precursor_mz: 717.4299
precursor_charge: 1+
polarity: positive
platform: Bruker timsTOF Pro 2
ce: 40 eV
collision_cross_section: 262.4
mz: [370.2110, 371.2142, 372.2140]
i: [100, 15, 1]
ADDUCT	[2M+Na]+
FORMULA	C19H29N3O3
